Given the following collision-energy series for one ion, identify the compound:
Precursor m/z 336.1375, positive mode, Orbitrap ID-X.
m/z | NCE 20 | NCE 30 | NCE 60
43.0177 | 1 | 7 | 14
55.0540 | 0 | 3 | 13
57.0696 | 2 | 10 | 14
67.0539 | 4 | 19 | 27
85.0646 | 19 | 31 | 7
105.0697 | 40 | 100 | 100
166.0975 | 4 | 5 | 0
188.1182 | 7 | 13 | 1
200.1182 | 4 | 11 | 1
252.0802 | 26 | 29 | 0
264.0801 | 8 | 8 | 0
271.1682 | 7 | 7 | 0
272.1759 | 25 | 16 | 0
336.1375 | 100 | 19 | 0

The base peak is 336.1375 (C16H22N3O3S+) when the collision energy is low and 105.0697 (C8H9+) when it is high.
1. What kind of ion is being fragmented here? [M+H]+
2. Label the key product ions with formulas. 252.0802 C11H14N3O2S+; 105.0697 C8H9+; 85.0646 C5H9O+; 67.0539 C5H7+; 57.0696 C4H9+; 55.0540 C4H7+; 43.0177 C2H3O+
3. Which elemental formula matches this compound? C16H21N3O3S
4. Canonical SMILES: Cc1cccc(CS(=O)(=O)Nc2cnn(C3CCOCC3)c2)c1
